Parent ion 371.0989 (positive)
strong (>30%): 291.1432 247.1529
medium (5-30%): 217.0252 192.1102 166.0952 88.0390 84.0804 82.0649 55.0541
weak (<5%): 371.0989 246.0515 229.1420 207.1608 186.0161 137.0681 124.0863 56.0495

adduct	[M+Na]+
candidate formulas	C12H20N4O6S (-1.9 ppm), C11H18FN6O4P (-4.1 ppm), C16H26ClO2PS (+4.9 ppm); 53 CHNOPSFCl formulas within 5 ppm
formula	C12H20N4O6S
neutral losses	O3S (sulfur trioxide) to 291.1432
class	Carboxylic acids and derivatives
smiles	O=C(NC1CCNCC1)C1CCC2CN1C(=O)N2OS(=O)(=O)O
name	Relebactam
instrument	Orbitrap ID-X
collision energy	stepped or merged NCE 20/30/60
